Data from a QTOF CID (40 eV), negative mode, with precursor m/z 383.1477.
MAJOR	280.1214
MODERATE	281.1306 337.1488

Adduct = [M+HCOO]-
Formula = C16H23ClN4O2
Fragments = 280.1214 C14H19ClN3O-
Smiles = NCC(=O)NCC(=O)NC1CCN(Cc2ccc(Cl)cc2)CC1
